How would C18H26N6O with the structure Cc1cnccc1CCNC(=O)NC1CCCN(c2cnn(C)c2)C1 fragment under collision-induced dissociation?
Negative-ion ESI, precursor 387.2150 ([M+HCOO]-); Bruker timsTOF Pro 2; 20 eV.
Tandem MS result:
188.0843 4 C10H10N3O-
222.1363 100 C10H16N5O-
237.1253 5
340.1350 3
341.2103 6 C18H25N6O-
CCS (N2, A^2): 199.4
